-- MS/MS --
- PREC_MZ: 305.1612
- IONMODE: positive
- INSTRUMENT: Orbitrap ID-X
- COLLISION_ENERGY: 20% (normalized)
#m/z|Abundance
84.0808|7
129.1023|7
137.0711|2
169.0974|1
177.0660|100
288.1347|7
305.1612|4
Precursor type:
[M+H]+
Determine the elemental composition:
C15H20N4O3
Which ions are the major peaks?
288.1347 C15H18N3O3+, 177.0660 C9H9N2O2+, 129.1023 C6H13N2O+, 84.0808 C5H10N+
Any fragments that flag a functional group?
84.0808 = tetrahydropyridinium (piperidine type)
Rings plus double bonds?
8
Molecular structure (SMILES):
NC(=O)C1CCCCN1C(=O)Cn1cnc2c(c1=O)CCC2
